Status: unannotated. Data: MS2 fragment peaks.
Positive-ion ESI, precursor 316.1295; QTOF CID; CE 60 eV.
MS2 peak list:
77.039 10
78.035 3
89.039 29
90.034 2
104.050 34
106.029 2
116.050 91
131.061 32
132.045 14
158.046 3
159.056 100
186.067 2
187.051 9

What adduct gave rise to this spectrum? [M+H]+. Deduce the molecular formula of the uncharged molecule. C16H17N3O4. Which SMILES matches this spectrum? O=C(O)CC1(NC(=O)c2cccc(-n3cc[nH]c3=O)c2)CCC1. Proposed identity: 2-{1-[3-(2-oxo-2,3-dihydro-1H-imidazol-1-yl)benzamido]cyclobutyl}acetic acid.
